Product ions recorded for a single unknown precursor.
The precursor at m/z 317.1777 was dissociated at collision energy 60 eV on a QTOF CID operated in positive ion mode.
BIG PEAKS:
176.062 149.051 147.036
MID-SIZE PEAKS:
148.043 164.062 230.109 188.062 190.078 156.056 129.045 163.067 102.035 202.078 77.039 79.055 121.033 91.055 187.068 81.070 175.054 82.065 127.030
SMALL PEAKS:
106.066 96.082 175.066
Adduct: [M+H]+
Formula: C17H21FN4O
Groups: primary amine; benzene ring; piperidine; pyrimidine; aryl fluoride
Smiles: NC1CCOC1C1CCN(c2ncnc3c(F)cccc23)CC1
